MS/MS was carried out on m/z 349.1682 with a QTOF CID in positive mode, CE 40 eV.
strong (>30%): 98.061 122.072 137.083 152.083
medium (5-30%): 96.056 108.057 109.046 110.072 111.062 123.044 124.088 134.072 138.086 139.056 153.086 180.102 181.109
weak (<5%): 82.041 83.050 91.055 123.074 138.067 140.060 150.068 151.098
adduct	[M+H]+
formula	C17H21FN4O3
smiles	Cc1ccc(F)c(OCC(=O)N(C)CC2OCCC2c2ncn[nH]2)c1
name	2-(2-fluoro-5-methylphenoxy)-N-methyl-N-{[(2S,3S)-3-(1H-1,2,4-triazol-5-yl)oxolan-2-yl]methyl}acetamide
